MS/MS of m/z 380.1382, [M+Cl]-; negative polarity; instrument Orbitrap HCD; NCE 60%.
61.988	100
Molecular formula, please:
C18H23N3O4
Structure, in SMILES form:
C1C(CNC(C)=O)OCCN1C(=O)c1ccc2c(c1)CCC(=O)N2C
Annotated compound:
N-{[4-(1-methyl-2-oxo-1,2,3,4-tetrahydroquinoline-6-carbonyl)morpholin-2-yl]methyl}acetamide
